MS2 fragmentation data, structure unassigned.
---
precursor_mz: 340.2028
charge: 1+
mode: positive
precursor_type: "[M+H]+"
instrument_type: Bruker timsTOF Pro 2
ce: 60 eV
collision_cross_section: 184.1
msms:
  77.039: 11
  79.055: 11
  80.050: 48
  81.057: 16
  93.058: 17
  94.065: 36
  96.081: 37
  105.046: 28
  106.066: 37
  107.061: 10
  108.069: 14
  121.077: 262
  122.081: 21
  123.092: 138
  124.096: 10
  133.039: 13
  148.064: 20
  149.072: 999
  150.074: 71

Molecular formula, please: C20H25N3O2. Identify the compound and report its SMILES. Cc1ccc(NC(=O)NCC2CCCOC2c2ccccc2)c(C)n1.
